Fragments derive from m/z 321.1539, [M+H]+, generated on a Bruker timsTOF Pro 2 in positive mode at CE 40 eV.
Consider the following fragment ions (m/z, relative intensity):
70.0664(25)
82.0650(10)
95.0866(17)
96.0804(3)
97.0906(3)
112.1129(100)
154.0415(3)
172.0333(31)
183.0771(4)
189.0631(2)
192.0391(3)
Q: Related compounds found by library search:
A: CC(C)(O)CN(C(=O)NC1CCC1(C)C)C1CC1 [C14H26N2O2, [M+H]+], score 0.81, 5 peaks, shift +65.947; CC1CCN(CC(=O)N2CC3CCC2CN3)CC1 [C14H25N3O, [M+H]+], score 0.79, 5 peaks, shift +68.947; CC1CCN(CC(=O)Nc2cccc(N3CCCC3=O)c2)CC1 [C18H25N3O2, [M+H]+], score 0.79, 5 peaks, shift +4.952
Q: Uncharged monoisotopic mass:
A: 320.1460
Q: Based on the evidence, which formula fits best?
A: C13H19F3N4O2
Q: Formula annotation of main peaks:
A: 112.1129 C7H14N+; 97.0906 C6H11N+; 95.0866 C7H11+; 82.0650 C5H8N+; 70.0664 C4H8N+
Q: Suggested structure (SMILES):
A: Cn1cc(NC(=O)N(CC(C)(C)O)C2CC2)c(C(F)(F)F)n1
